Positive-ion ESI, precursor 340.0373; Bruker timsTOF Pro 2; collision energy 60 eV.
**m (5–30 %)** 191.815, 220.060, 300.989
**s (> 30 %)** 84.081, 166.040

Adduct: [M+Na]+
Neutral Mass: 317.0489
Candidate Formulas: C13H16ClNO4S (-2.5 ppm), C17H7F4NO (+5.4 ppm), C9H17FNO6PS (-5.5 ppm); 71 CHNOPSFCl formulas within 10 ppm
Formula: C13H16ClNO4S
Smiles: Cc1ccc(Cl)c(S(=O)(=O)N2CCCC2(C)C(=O)O)c1
